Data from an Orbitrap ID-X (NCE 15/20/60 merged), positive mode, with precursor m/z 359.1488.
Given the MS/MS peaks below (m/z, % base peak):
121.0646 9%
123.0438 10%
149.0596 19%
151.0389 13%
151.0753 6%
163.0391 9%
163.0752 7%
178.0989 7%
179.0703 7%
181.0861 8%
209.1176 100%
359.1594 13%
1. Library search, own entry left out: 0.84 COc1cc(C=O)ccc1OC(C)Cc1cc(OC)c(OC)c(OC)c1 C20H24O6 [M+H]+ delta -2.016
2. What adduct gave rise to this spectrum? [M+H-H2O]+
3. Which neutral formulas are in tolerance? C20H24O7 (-0.3 ppm), C15H21N8O2P (-1.1 ppm), C15H24F4O6 (+3.2 ppm); 52 CHNOPSFCl formulas within 5 ppm
4. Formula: C20H24O7
5. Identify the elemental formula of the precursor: C20H23O6+
6. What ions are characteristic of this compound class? 121.0646 = methoxybenzyl
7. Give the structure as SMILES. COc1cc(C(=O)O)ccc1OC(C)Cc1cc(OC)c(OC)c(OC)c1
8. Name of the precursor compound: 3-methoxy-4-[1-(3,4,5-trimethoxyphenyl)propan-2-yloxy]benzoic acid
